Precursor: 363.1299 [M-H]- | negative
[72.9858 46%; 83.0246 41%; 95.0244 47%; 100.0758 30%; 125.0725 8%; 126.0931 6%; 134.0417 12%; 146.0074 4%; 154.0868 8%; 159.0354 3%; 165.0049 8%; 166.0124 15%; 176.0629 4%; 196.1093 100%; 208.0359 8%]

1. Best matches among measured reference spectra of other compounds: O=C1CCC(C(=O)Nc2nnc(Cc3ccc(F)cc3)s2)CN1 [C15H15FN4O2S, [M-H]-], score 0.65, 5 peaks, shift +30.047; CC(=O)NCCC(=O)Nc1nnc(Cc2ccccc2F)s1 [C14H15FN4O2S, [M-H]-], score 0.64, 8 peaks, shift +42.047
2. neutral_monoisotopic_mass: 364.1369
3. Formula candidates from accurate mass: C10H21N8O5P (-0.2 ppm), C17H21FN4O2S (+0.7 ppm), C11H23F3N4O4S (-5.6 ppm), C14H23Cl2FN6 (+7.3 ppm); 99 CHNOPSFCl formulas within 10 ppm
4. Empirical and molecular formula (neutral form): C17H21FN4O2S
5. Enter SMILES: c1ccc(Cc2nnc(NC(=O)CCNC(=O)C(C)(C)C)s2)cc1F
6. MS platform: Bruker timsTOF Pro 2
7. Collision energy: 60 eV
8. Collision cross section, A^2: 194.1
